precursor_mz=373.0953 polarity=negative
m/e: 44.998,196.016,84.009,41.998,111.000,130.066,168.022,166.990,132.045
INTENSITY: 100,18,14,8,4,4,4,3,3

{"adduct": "[M+HCOO]-", "neutral_mass": "328.0979", "candidate_formulas": "C9H18F5N2O3P (-1.3 ppm), C10H18ClF5N2O2 (-1.8 ppm), C18H17ClN2O2 (-2.3 ppm), C10H19Cl2FN6O (-3.2 ppm); 35 CHNOPSFCl formulas within 5 ppm", "formula": "C18H17ClN2O2", "fragments": "196.016 C9H7ClNO2-; 130.066 C9H8N-; 111.000 C6H4Cl-; 84.009 C3H2NO2-; 41.998 CNO-", "smiles": "Cn1cc(C(O)CNC(=O)c2cccc(Cl)c2)c2ccccc21", "instrument": "Orbitrap ID-X", "collision_energy": "NCE 60"}
